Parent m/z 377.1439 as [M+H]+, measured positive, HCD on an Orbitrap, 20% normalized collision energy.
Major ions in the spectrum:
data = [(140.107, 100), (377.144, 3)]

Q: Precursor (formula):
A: C18H22FN4O2S+
Q: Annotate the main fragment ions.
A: 140.107 C8H14NO+
Q: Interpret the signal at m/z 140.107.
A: C8H14NO+
Q: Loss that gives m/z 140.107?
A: C10H8FN3OS
Q: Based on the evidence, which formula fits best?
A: C18H21FN4O2S
Q: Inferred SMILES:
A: O=C(NCc1ccc(F)cc1)c1nnc(CN2CCOC3(CCC3)C2)s1
